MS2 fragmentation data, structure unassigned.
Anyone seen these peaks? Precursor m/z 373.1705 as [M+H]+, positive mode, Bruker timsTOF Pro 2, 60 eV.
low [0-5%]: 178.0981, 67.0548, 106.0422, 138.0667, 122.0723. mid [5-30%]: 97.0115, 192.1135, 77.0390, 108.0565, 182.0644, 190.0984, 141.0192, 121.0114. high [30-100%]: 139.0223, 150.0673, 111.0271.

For [M+H]+ the neutral molecule weighs 373.1705 - 1.0073 = 372.1632.
At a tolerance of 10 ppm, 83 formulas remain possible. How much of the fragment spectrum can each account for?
C17H29N2O3PS -1.1 ppm, 100%
C12H24N10S2 +1.5 ppm, 98%
C19H24N4O2S +3.3 ppm, 100%
C15H24N4O7 -3.4 ppm, 98%
C21H22F2N2O2 -4.6 ppm, 100%
C19H24N4O2S and C21H22F2N2O2 tie on the fragments. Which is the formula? C19H24N4O2S (+3.3 ppm, RDBE 10).
Product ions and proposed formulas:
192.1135 C10H14N3O+, loss of C9H11NOS
150.0673 C7H8N3O+, loss of C12H17NOS
139.0223 C7H7OS+, loss of C12H18N4O
111.0271 C6H7S+, loss of C13H18N4O2
97.0115 C5H5S+, loss of C14H20N4O2
Here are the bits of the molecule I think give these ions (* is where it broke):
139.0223 *C(=O)c1sccc1CC
111.0271 *c1sccc1CC
97.0115 *Cc1ccsc1*
Note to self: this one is C(=O)(c1sccc1CC)N1CCOC(c2ccnc(N3CCCC3)n2)C1, C19H24N4O2S.
